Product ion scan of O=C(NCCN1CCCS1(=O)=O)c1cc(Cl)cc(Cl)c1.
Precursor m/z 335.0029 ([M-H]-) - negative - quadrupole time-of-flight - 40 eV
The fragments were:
30-100%: 91.982 120.012
5-30%: 64.971 144.962
0-5%: 85.041
CCS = 172.2
